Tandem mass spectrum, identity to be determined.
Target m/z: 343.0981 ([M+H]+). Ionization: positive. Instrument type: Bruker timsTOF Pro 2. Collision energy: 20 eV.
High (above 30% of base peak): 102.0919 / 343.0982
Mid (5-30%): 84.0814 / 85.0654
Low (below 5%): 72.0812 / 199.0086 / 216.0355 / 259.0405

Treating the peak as [M+H]+ leaves a neutral of 343.0981 - 1.0073 = 342.0908 Da.
formula_candidates=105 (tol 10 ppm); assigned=C16H20Cl2N2O2; error=+1.9 ppm; rdbe=7
Going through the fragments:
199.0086 C10H9Cl2+, loss of C6H12N2O2
102.0919 C5H12NO+, loss of C11H9Cl2NO
85.0654 C5H9O+, loss of C11H12Cl2N2O
84.0814 C5H10N+, loss of C11H11Cl2NO2
Product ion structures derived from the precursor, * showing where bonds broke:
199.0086 *C1CC(c2ccc(Cl)c(Cl)c2)C1
102.0919 *NC1CCOC1C
85.0654 *C1CCOC1C
Assigned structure CC1OCCC1NC(=O)NC1CC(c2ccc(Cl)c(Cl)c2)C1; molecular formula C16H20Cl2N2O2.
